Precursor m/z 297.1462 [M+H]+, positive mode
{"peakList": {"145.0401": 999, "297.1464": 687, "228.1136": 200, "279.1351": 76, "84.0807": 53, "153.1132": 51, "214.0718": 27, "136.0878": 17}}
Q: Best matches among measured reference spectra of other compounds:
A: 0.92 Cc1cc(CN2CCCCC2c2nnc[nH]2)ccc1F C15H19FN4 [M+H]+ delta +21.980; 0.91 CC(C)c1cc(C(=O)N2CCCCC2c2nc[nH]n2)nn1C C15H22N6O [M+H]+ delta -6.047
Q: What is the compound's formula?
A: C15H16N6O
Q: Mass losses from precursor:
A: H2O (water) to 279.1351
Q: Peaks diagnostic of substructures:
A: 84.0807 = tetrahydropyridinium (piperidine type)
Q: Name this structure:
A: 4-[2-(1H-1,2,4-triazol-3-yl)piperidine-1-carbonyl]-1H-1,3-benzodiazole
Q: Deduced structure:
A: O=C(c1cccc2[nH]cnc12)N1CCCCC1c1nc[nH]n1
Q: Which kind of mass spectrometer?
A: Bruker timsTOF Pro 2
Q: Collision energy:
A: 20 eV
Q: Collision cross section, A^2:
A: 167.9
